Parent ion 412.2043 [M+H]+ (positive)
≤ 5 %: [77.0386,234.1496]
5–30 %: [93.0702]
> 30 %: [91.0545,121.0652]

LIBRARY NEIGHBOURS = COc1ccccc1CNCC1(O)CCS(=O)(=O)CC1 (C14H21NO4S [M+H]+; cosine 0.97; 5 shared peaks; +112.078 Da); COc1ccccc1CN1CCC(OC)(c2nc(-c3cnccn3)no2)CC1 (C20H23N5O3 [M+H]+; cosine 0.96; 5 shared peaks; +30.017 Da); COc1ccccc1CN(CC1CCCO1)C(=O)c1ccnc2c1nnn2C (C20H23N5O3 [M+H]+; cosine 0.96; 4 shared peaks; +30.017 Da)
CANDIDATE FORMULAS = C23H26FN3O3 (+2.9 ppm), C16H29N9S2 (-4.2 ppm), C15H30FN5O5S (+4.5 ppm), C19H29N3O7 (-8.6 ppm); 91 CHNOPSFCl formulas within 10 ppm
FORMULA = C23H26FN3O3
SMILES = COc1ccccc1CN(Cc1nc(-c2ccc(C)c(F)c2)no1)CC1CCCO1
INSTRUMENT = Bruker timsTOF Pro 2
COLLISION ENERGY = 40 eV
CCS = 200.9
